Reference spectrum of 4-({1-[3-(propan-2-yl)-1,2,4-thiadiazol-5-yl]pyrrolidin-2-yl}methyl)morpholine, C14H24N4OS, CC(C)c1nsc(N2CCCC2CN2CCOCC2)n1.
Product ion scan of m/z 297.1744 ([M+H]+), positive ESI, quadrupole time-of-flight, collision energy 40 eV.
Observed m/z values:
1) 71.991(13)
2) 82.065(4)
3) 102.038(6)
4) 108.069(5)
5) 109.077(10)
6) 114.038(18)
7) 141.049(17)
8) 156.060(34)
9) 182.075(7)
10) 210.106(100)
11) 212.103(7)
